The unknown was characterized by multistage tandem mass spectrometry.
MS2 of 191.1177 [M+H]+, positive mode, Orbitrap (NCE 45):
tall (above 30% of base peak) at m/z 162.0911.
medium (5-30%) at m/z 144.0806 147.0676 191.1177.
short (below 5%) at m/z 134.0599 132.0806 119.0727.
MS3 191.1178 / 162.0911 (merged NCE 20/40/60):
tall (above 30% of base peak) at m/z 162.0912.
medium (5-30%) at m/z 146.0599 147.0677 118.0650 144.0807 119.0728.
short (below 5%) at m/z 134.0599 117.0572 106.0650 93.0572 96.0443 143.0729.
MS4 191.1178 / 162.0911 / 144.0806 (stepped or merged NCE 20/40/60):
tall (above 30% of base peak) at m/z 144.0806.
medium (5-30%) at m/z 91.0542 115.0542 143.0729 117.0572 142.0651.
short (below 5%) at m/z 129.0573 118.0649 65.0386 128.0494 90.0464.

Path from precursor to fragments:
C11H15N2O+, minus CH3N gives C10H12NO+, minus H2O gives C10H10N+
Q: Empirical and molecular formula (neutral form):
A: C11H14N2O
Q: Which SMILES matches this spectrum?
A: c12cccnc1C1(CCNCC1)OC2
